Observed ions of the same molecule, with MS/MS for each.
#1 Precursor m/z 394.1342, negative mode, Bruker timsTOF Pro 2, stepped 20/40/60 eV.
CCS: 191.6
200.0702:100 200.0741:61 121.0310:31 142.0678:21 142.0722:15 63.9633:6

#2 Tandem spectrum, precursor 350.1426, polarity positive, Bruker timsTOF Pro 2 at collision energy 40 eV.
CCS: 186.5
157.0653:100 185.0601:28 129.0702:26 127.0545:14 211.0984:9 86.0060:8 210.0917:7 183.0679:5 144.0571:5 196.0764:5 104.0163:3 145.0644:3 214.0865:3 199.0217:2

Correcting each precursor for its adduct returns 349.1360 from 394.1342 as [M+HCOO]-; 349.1353 from 350.1426 as [M+H]+.
Formula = C18H23NO4S
Fragments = from the [M+HCOO]- precursor, 200.0702 C12H10NO2-, 63.9633 O2S-
Smiles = CC(C)(C)S(=O)(=O)CCNC(=O)COc1ccc2ccccc2c1
